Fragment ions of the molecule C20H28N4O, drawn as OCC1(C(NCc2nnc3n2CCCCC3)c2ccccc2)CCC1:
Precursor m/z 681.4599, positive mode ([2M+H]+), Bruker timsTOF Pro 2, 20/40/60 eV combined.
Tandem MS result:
341.2358	100
167.1292	47
138.1024	22
157.1012	4
150.1021	4
CCS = 260.0
